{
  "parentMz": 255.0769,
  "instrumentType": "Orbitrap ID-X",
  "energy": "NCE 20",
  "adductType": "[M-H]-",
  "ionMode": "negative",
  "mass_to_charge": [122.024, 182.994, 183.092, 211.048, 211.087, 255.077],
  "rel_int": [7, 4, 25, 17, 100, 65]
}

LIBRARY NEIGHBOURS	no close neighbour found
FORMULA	C14H12N2O3
FRAGMENTS	211.087 C13H11N2O-; 183.092 C12H11N2-
SMILES	Cc1cccc(C(=O)O)c1NC(=O)c1ccncc1
NAME	3-methyl-2-(pyridine-4-amido)benzoic acid
